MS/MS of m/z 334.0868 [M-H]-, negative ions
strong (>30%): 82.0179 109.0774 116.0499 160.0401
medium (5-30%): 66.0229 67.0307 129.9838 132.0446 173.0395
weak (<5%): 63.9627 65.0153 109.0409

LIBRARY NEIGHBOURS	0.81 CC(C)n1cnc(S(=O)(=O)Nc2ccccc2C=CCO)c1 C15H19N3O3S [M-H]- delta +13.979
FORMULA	C15H17N3O4S
FRAGMENTS	160.0401 C9H6NO2-, 116.0499 C8H6N-, 109.0774 C6H9N2-
NAME	1-{[1-(propan-2-yl)-1H-imidazol-4-yl]sulfonyl}-2,3-dihydro-1H-indole-4-carboxylic acid
SMILES	CC(C)n1cnc(S(=O)(=O)N2CCc3c(C(=O)O)cccc32)c1
INSTRUMENT	Bruker timsTOF Pro 2
COLLISION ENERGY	60 eV
CCS	170.6
